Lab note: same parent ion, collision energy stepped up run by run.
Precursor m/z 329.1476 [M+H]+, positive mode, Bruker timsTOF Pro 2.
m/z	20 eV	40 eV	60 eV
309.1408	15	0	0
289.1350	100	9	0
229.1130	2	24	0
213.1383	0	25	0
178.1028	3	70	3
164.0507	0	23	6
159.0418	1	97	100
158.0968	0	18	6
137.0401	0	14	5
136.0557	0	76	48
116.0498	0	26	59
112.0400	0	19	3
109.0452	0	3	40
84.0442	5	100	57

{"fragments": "309.1408 C16H19F2N2O2+, 289.1350 C16H18FN2O2+, 213.1383 C14H17N2+, 178.1028 C11H13FN+, 158.0968 C11H12N+, 112.0400 C5H6NO2+, 109.0452 C7H6F+, 84.0442 C4H6NO+", "formula": "C16H19F3N2O2", "smiles": "CC(C)(CNC(=O)C1CCC(=O)N1)c1cccc(C(F)(F)F)c1"}
